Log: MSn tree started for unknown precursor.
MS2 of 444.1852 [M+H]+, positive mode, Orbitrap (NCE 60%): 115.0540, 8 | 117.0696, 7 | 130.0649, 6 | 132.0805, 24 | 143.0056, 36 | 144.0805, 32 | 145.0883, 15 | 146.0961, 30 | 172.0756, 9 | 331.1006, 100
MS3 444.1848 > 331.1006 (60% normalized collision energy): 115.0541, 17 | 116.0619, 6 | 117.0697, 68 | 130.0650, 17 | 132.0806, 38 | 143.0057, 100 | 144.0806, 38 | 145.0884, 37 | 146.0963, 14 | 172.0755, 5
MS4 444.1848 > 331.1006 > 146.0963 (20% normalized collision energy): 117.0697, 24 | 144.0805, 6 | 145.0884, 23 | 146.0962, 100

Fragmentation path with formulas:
C24H28ClFN3O2+ -(C6H11NO)-> C18H17ClFN2O+ -(C8H5ClFNO)-> C10H12N+
{"formula": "C24H27ClFN3O2", "smiles": "O=C(CN1CCc2ccccc2C1C(=O)N1CCCCC1)NCc1ccc(F)cc1Cl", "name": "N-[(2-CHLORO-4-FLUOROPHENYL)METHYL]-2-[1-(PIPERIDINE-1-CARBONYL)-1,2,3,4-TETRAHYDROISOQUINOLIN-2-YL]ACETAMIDE"}
